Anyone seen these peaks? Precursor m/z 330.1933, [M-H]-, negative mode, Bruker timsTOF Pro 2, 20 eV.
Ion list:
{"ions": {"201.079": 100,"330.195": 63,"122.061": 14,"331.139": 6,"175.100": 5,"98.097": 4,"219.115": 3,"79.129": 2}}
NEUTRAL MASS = 331.2008
CANDIDATE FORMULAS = C17H25N5O2 (-0.8 ppm), C14H29ClF3N3 (+1.1 ppm), C12H26ClN9 (+1.8 ppm), C16H29NO6 (+3.3 ppm), C16H30ClN3O2 (-6.3 ppm); 15 CHNOPSFCl formulas within 10 ppm
FORMULA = C17H25N5O2
FRAGMENTS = 201.079 C10H9N4O-; 175.100 C9H11N4-; 122.061 C7H8NO-
SMILES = O=C(NCCCc1nnc2ccccn12)N1CCOC(C)(CC)C1
